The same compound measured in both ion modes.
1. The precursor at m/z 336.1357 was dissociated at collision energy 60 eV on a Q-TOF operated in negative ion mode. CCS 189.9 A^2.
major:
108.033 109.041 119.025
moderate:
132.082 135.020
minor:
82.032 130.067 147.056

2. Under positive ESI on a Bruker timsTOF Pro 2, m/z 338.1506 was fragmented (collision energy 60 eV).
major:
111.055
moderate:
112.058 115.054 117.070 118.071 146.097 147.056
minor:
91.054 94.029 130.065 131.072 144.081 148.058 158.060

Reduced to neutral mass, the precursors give 337.1430 from 336.1357 as [M-H]-, 337.1433 from 338.1506 as [M+H]+.
formula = C19H19N3O3
fragments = from the [M+H]+ precursor, 147.056 C8H7N2O+, 146.097 C10H12N+, 117.070 C9H9+, 115.054 C9H7+, 111.055 C5H7N2O+
smiles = O=C1CC(C(=O)Nc2cnccc2O)CN1c1ccc2c(c1)CCC2
